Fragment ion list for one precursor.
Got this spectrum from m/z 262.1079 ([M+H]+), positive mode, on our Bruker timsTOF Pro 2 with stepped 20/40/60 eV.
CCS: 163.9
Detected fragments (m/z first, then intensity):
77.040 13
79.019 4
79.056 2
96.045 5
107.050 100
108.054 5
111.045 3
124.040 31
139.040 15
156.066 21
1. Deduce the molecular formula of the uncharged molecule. C14H15NO4
2. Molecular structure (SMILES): COCc1ccc(C(=O)NCc2ccc(O)cc2)o1
3. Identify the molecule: N-[(4-hydroxyphenyl)methyl]-5-(methoxymethyl)furan-2-carboxamide
